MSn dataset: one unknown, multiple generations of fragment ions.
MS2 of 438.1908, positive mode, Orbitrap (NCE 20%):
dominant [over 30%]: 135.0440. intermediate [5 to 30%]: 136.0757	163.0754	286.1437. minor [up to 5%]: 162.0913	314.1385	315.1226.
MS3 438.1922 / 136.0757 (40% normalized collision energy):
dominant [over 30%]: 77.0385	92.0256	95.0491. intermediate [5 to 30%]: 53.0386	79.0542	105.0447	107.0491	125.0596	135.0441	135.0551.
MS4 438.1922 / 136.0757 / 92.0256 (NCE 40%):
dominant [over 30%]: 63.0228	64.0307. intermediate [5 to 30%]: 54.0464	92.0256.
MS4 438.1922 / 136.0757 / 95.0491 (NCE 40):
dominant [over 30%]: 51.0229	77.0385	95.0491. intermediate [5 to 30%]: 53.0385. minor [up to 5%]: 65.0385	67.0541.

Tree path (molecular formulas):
C25H28NO6+, minus C17H18O5 gives C8H10NO+, minus C2H6N gives C6H4O+
C25H28NO6+, minus C17H18O5 gives C8H10NO+, minus C2H3N gives C6H7O+
- Which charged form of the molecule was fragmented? [M+H]+
- What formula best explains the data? C25H27NO6
- Canonical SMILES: COc1ccc(OCC(O)CN(C(=O)c2ccc(OC)cc2)c2ccc(OC)cc2)cc1
